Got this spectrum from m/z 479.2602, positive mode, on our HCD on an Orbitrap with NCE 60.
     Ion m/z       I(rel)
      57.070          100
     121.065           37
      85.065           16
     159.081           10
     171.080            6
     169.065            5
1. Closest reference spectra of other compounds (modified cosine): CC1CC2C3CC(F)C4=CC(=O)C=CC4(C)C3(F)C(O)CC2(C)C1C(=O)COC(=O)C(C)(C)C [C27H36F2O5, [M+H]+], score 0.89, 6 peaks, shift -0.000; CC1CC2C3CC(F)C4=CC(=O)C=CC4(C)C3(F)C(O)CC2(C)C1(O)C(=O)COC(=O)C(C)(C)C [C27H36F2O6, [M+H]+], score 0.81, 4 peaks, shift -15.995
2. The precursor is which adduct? [M+H]+
3. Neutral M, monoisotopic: 478.2531
4. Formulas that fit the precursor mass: C27H36F2O5 (-0.3 ppm), C25H39ClN4OS (-0.8 ppm), C16H38ClF2N8O2P (+3.6 ppm), C20H34ClF3N8 (-3.7 ppm), C20H41F2O8P (+4.6 ppm); 85 CHNOPSFCl formulas within 5 ppm
5. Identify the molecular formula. C27H36F2O5
6. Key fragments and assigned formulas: 121.065 C8H9O+, 85.065 C5H9O+, 57.070 C4H9+
7. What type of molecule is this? Steroids and steroid derivatives / Pregnane steroids
8. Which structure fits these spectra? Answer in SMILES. CCCCC(=O)OCC(=O)C1C(C)CC2C3CC(F)C4=CC(=O)C=CC4(C)C3(F)C(O)CC21C
9. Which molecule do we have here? diflucortolone valerate
